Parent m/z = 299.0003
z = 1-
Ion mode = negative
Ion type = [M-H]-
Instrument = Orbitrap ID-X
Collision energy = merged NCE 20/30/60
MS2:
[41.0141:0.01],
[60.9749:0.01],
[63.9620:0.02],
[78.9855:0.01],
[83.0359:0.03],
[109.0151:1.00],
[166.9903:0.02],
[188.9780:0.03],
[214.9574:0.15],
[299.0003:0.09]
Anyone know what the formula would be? C10H9ClN4O3S. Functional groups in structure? amide; sulfone; benzene ring; aryl chloride. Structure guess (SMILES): O=C(CS(=O)(=O)c1ccc(Cl)cc1)Nc1ncn[nH]1.
